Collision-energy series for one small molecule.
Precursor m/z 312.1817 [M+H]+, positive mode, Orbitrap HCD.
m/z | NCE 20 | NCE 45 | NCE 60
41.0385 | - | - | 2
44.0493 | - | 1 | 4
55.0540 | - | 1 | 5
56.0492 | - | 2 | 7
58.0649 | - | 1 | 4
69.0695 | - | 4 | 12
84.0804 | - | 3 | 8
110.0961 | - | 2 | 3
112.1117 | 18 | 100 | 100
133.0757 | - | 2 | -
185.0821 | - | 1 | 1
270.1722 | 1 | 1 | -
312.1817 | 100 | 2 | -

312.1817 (C17H22N5O+) rules the low-energy spectrum, and 112.1117 (C7H14N+) rules the high-energy one.
{"fragments": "112.1117 C7H14N+, 69.0695 C5H9+", "formula": "C17H21N5O", "name": "3-(5-METHYL-1,2,4-OXADIAZOL-3-YL)-1-[2-(PIPERIDIN-1-YL)ETHYL]-1H-INDAZOLE", "smiles": "Cc1nc(-c2nn(CCN3CCCCC3)c3ccccc23)no1"}
